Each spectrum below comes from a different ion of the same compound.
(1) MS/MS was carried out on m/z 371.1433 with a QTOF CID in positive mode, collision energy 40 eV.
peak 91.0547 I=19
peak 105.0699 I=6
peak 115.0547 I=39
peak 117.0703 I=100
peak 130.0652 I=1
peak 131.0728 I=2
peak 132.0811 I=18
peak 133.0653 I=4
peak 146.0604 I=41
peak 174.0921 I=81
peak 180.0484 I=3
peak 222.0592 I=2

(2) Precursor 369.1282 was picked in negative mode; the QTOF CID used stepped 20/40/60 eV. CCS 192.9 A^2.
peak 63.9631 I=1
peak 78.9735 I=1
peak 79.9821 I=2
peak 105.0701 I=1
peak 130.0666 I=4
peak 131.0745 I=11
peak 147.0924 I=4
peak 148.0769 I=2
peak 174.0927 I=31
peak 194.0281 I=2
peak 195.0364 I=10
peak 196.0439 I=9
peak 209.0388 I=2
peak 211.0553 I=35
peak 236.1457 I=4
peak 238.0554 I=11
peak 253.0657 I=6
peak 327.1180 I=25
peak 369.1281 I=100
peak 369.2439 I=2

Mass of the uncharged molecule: 370.1360 from 371.1433 as [M+H]+; 370.1355 from 369.1282 as [M-H]-.
1. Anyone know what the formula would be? C20H22N2O3S
2. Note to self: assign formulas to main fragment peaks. from the [M+H]+ precursor, 174.0921 C11H12NO+, 146.0604 C9H8NO+, 117.0703 C9H9+, 115.0547 C9H7+, 91.0547 C7H7+
3. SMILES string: CC(=O)N1CCCc2ccc(S(=O)(=O)NCC3Cc4ccccc43)cc21
